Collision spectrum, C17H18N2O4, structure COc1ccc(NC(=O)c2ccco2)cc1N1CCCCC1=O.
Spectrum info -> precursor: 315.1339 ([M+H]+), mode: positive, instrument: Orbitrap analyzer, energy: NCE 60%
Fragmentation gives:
peaks <- data.frame(peak_mz = c(95.0130, 133.0764, 145.0528, 159.0557, 160.0631, 160.0764, 175.0869, 188.0948, 189.0796, 229.0625, 230.0697, 239.0833, 271.1082, 297.1249),
  height = c(944, 176, 674, 158, 242, 1000, 161, 276, 319, 800, 248, 260, 157, 180))
